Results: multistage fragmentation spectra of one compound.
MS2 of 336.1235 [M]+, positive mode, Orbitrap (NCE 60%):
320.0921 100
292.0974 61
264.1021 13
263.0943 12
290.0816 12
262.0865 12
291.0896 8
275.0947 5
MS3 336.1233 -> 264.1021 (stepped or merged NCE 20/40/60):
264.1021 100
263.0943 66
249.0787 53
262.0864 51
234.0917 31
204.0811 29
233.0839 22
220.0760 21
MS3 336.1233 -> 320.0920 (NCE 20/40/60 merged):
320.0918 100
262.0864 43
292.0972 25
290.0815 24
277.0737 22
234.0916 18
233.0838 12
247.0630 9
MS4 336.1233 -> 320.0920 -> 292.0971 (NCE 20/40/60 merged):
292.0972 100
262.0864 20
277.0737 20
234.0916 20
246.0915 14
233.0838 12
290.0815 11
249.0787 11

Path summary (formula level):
C20H18NO4+ -(C3H4O2)-> C17H14NO2+
C20H18NO4+ -(CH4)-> C19H14NO4+ -(CO)-> C18H14NO3+
formula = C20H18NO4+
np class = Alkaloids > Tyrosine alkaloids
smiles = COc1cc2c(cc1OC)-c1cc3ccc4c(c3c[n+]1CC2)OCO4
name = Epiberberine
